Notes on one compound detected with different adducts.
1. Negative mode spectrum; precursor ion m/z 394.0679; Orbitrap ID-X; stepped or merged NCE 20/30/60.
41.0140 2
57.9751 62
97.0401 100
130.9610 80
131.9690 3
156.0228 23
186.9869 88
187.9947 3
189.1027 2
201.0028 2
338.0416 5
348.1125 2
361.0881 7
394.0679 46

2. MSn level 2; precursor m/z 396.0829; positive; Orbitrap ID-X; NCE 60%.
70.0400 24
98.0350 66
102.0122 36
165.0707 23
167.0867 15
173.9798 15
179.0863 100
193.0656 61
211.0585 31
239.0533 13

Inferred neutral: 395.0752 from 394.0679 as [M-H]-, 395.0756 from 396.0829 as [M+H]+
1. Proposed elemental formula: C20H17N3O2S2
2. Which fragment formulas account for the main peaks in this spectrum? from the [M-H]- precursor, 338.0416 C17H12N3OS2-, 187.9947 C5H6N3OS2-, 156.0228 C5H6N3OS-, 130.9610 C2HN3S2-
3. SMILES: CCC(=O)Nc1nnc(SCC(=O)c2ccc3c(c2)Cc2ccccc2-3)s1
4. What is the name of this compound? N-(5-{[2-(9H-fluoren-2-yl)-2-oxoethyl]sulfanyl}-1,3,4-thiadiazol-2-yl)propanamide
